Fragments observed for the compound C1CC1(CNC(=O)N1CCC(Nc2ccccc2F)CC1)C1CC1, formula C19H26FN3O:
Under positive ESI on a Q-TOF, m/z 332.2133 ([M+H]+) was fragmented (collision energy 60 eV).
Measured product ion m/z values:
122.0409|100% <C7H5FN+> / 150.0725|34% <C9H9FN+> / 136.0566|27% <C8H7FN+> / 137.0641|22% <C8H8FN+> / 135.0490|15% <C8H6FN+> / 95.0297|15% <C6H4F+> /
193.0779|11% <C10H10FN2O+> / 130.0661|11% / 110.0525|11% / 118.0659|9% / 109.0456|9% <C7H6F+> / 84.0812|8% <C5H10N+> /
124.0563|7% <C7H7FN+> / 148.0568|7% <C9H7FN+> / 103.0548|4% / 102.0348|3%
CCS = 181.4
